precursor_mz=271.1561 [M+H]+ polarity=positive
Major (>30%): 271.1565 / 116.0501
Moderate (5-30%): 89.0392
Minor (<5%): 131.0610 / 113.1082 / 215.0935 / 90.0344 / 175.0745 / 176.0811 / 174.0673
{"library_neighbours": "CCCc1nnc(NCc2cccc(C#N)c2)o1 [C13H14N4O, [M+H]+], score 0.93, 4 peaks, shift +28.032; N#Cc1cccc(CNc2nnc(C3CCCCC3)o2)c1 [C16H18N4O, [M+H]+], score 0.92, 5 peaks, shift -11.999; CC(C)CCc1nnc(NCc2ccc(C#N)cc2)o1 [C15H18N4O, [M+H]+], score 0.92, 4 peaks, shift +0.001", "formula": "C15H18N4O", "neutral_losses": "C4H8 (butene) to 215.0935", "rdbe": "9", "groups": "nitrile, benzene ring", "smiles": "CC(C)(C)Cc1nnc(NCc2cccc(C#N)c2)o1", "instrument": "Bruker timsTOF Pro 2", "collision_energy": "20/40/60 eV combined", "ccs": "171.8"}
